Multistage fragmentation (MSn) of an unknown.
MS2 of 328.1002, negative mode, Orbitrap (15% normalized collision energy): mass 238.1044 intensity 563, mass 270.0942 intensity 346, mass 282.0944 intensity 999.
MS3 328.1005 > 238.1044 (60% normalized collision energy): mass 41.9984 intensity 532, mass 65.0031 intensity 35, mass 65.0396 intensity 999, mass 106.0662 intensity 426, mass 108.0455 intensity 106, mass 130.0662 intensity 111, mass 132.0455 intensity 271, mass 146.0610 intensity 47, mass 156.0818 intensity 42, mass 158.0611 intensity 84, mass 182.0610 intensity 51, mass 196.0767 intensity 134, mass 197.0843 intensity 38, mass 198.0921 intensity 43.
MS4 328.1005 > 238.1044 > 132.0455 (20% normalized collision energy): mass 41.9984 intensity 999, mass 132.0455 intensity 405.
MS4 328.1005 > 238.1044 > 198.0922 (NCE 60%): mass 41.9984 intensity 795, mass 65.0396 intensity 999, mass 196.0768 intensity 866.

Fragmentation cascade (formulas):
C15H16F2NO5- -(C2H2O4)-> C13H14F2NO- -(C5H8F2)-> C8H6NO-
C15H16F2NO5- -(C2H2O4)-> C13H14F2NO- -(F2H2)-> C13H12NO-
1. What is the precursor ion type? [M+HCOO]-
2. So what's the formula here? C14H15F2NO3
3. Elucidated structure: CC(F)(F)C1(C(=O)Nc2cccc(CC(=O)O)c2)CC1
